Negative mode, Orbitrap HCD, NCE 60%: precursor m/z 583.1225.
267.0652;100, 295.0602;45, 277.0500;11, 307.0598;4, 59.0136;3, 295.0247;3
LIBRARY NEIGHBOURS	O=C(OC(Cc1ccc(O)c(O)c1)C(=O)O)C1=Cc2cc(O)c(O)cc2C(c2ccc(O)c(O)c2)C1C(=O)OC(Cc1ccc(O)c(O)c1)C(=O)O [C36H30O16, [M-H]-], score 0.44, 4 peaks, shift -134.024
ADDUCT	[M+Cl]-
NEUTRAL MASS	548.1530
FORMULA	C26H28O13
NP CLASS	Shikimates and Phenylpropanoids > Isoflavonoids > Isoflavones
GROUPS	phenol; alcohol; glycoside; benzene ring
SMILES	O=c1c(-c2ccc(O)cc2)coc2c(C3OC(COC4OCC(O)C(O)C4O)C(O)C(O)C3O)c(O)ccc12
NAME	Puerarin 6''-O-xyloside
REPORTED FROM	Pueraria montana
